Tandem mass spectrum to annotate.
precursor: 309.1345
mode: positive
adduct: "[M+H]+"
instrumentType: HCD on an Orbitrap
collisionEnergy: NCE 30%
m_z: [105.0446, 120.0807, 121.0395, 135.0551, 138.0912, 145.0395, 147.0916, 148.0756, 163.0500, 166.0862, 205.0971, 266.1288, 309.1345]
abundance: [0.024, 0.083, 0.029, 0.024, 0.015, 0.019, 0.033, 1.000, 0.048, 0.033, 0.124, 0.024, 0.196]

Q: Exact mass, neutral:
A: 308.1273
Q: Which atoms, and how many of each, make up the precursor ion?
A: C17H17N4O2+
Q: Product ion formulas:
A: 148.0756 C9H10NO+; 147.0916 C9H11N2+; 120.0807 C8H10N+
Q: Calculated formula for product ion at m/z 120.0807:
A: C8H10N+
Q: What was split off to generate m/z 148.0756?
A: C8H7N3O
Q: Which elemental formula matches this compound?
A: C17H16N4O2
Q: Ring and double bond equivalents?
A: 12
Q: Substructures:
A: amide, aniline nitrogen, benzene ring, pyridine
Q: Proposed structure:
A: c1(-c2cc(NC(=O)c3cccc(N(C)C)c3)on2)cccnc1
Q: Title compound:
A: 3-(DIMETHYLAMINO)-N-[3-(PYRIDIN-3-YL)-1,2-OXAZOL-5-YL]BENZAMIDE
